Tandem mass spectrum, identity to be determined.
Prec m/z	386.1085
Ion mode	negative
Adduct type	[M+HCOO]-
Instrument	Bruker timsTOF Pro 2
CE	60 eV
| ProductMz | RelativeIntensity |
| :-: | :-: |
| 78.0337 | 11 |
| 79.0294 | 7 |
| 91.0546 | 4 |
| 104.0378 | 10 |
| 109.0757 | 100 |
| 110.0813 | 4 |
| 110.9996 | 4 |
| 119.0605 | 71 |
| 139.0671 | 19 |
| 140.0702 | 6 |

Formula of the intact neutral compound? C16H18ClF2N3O. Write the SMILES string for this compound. Cc1nn(C(F)F)c(C)c1CC(=O)NC(C)c1ccc(Cl)cc1.
